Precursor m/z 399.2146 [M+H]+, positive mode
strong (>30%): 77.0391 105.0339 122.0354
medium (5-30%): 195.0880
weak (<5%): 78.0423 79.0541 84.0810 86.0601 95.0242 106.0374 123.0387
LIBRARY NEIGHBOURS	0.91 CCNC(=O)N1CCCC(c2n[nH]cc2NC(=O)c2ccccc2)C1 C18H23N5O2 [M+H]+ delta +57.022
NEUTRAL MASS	398.2066
CANDIDATE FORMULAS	C12H28ClFN10O2 (+1.0 ppm), C20H26N6O3 (+1.7 ppm), C16H30F3N4O2P (+3.7 ppm), C19H33F3O3S (-7.4 ppm); 79 CHNOPSFCl formulas within 10 ppm
FORMULA	C20H26N6O3
FRAGMENTS	195.0880 C8H11N4O2+, 122.0354 C5H4N3O+, 105.0339 C7H5O+, 86.0601 C4H8NO+, 77.0391 C6H5+
DIAGNOSTIC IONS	105.0339 = benzoyl, 84.0810 = tetrahydropyridinium (piperidine type), 77.0391 = phenyl
SMILES	CN(C)C(=O)Cn1cc(NC(=O)N2CCC(NC(=O)c3ccccc3)CC2)cn1
INSTRUMENT	Bruker timsTOF Pro 2
COLLISION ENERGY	60 eV
CCS	207.0
